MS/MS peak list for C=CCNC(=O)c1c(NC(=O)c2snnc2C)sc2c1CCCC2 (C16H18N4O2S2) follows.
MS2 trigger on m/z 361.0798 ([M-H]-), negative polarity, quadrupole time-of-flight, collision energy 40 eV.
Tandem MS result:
70.9962   100, 176.0414   29 = C9H8N2S-, 178.0332   43 = C9H8NOS-, 189.0494   22 = C10H9N2S-, 205.0447   48 = C10H9N2OS-, 217.0807   36 = C12H13N2S-, 231.0601   44 = C12H11N2OS-, 233.0750   97 = C12H13N2OS-, 243.0595   22 = C13H11N2OS-, 245.0753   82 = C13H13N2OS-, 261.0703   92 = C13H13N2O2S-, 273.1068   54
